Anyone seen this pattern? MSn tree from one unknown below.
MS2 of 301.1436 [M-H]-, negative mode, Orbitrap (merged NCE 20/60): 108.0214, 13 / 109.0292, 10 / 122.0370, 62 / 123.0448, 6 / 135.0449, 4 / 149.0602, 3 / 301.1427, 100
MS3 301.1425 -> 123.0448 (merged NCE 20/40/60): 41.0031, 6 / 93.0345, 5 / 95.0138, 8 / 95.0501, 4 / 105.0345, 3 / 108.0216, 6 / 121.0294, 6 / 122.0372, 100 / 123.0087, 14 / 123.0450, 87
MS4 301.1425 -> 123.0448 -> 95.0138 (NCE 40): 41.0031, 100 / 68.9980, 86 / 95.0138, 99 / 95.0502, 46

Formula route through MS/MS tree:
C18H21O4- -(C11H14O2)-> C7H7O2- -(C2H4)-> C5H3O2-
1. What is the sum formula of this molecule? C18H22O4
2. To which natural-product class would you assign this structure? Shikimates and Phenylpropanoids / Lignans
3. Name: Masoprocol
4. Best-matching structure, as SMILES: CC(Cc1ccc(O)c(O)c1)C(C)Cc1ccc(O)c(O)c1
5. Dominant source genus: Larrea
